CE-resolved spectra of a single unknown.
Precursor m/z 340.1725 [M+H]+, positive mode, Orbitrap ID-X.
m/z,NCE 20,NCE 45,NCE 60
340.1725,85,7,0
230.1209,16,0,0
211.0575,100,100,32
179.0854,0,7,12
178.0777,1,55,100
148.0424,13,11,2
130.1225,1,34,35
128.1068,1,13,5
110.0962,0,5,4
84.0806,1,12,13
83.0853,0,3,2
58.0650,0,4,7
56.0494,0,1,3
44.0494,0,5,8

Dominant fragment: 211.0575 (C14H11S+) at low energy, 178.0777 (C14H10+) at high energy.
{"fragments": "211.0575 C14H11S+; 179.0854 C14H11+; 178.0777 C14H10+; 130.1225 C7H16NO+; 128.1068 C7H14NO+; 84.0806 C5H10N+", "formula": "C21H25NOS", "smiles": "CN1CCCC(OC2c3ccccc3CSc3ccccc32)CC1"}
